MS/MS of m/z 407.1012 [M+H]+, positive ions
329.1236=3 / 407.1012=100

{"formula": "C20H15ClN6O2", "rdbe": "16", "instrument": "Orbitrap ID-X", "collision_energy": "NCE 20%"}
